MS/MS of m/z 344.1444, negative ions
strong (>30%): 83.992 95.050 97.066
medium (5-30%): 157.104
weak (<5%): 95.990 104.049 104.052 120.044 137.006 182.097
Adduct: [M-H]-
Candidate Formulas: C18H23N3O2S (+1.7 ppm), C16H25FNO4P (+3.3 ppm), C23H23NS (-10.0 ppm); 58 CHNOPSFCl formulas within 10 ppm
Formula: C18H23N3O2S
Smiles: O=C(NCc1nccs1)NC(c1ccccc1)C1(CO)CCCC1
Instrument: Bruker timsTOF Pro 2
Collision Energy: 60 eV
Ccs: 184.1
